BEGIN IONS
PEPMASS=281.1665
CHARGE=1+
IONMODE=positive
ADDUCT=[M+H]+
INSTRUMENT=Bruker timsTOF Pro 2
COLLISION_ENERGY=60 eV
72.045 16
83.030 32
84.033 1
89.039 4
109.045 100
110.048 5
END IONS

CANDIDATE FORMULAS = C8H21FN8S (-0.6 ppm), C15H21FN2O2 (+1.8 ppm), C14H26ClFO2 (-4.7 ppm); 12 CHNOPSFCl formulas within 10 ppm
FORMULA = C15H21FN2O2
FRAGMENTS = 109.045 C7H6F+, 72.045 C3H6NO+
RDBE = 6
GROUPS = urea, benzene ring, piperidine, aryl fluoride
SMILES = CN(C)C(=O)N1CCC(OCc2ccc(F)cc2)CC1
NAME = 4-[(4-fluorophenyl)methoxy]-N,N-dimethylpiperidine-1-carboxamide
